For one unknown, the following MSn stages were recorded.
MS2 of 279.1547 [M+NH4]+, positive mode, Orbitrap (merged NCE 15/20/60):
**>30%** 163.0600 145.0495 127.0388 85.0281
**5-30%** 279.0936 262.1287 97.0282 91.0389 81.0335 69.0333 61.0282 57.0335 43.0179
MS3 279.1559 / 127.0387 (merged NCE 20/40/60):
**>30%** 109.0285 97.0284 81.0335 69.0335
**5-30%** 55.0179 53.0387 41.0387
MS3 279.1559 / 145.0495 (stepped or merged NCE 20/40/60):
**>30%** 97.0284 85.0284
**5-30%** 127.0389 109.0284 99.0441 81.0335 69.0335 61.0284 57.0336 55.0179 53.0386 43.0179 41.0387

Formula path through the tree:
C11H23N2O6+, minus C5H16N2O3 gives C6H7O3+
C11H23N2O6+, minus C5H14N2O2 gives C6H9O4+
Question: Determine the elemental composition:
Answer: C11H19NO6
Question: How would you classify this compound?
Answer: Carbohydrates and carbohydrate conjugates
Question: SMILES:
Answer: C1(O)C(CO)OC(OC(C)C(C)C#N)C(O)C1O
